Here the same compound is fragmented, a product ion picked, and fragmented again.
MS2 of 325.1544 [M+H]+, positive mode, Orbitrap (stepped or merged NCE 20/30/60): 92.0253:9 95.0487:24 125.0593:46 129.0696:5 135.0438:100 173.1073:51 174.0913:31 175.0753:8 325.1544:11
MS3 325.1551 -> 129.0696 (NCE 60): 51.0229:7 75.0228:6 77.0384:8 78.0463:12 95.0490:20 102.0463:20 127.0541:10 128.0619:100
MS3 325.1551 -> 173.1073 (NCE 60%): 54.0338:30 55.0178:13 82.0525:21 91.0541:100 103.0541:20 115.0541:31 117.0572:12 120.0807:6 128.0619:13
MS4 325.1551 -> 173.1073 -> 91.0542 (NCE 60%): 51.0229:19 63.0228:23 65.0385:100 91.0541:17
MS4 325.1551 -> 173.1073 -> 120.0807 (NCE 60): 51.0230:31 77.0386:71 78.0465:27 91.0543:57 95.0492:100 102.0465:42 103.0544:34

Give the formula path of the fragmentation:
C19H21N2O3+ -(C9H12N2O3)-> C10H9+
C19H21N2O3+ -(C8H8O3)-> C11H13N2+ -(C4H6N2)-> C7H7+
C19H21N2O3+ -(C8H8O3)-> C11H13N2+ -(C3H3N)-> C8H10N+
Question: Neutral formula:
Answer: C19H20N2O3
Question: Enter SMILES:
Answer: COc1cccc(C(=O)NC2CCC(=O)NC2c2ccccc2)c1
